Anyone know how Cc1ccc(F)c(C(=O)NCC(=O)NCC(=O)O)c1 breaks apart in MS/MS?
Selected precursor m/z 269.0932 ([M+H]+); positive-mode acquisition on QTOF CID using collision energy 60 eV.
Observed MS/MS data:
83.0276/56,
89.0411/8,
109.0448/100 "C7H6F+",
137.0396/11 "C8H6FO+"
